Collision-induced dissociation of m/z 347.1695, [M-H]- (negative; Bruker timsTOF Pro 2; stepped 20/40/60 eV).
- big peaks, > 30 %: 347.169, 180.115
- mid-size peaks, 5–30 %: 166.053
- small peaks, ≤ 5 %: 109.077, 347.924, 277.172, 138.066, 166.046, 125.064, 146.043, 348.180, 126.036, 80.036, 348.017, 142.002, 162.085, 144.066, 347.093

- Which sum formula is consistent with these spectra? C15H23F3N4O2
- Determine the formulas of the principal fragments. 109.077 C6H9N2-
- SMILES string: Cc1noc(CC2CCCN(C(=O)NC(C(C)C)C(F)(F)F)C2)n1
- Annotated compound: 3-[(3-methyl-1,2,4-oxadiazol-5-yl)methyl]-N-[(2S)-1,1,1-trifluoro-3-methylbutan-2-yl]piperidine-1-carboxamide
